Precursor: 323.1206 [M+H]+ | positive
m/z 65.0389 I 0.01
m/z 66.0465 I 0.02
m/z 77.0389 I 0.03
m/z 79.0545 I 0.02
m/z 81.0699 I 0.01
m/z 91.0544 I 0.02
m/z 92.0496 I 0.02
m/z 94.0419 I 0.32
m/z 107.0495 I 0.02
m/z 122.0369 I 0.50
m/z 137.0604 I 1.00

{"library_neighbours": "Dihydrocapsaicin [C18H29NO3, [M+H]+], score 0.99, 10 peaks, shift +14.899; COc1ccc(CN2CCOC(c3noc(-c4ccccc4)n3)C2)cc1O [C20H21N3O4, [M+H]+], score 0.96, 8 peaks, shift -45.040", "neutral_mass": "322.1129", "formula": "C16H16F2N2O3", "fragments": "94.0419 C6H6O+", "smiles": "COc1cc(CNC(=O)c2cccc(C)n2)ccc1OC(F)F", "instrument": "Bruker timsTOF Pro 2", "collision_energy": "60 eV", "ccs": "181.8"}
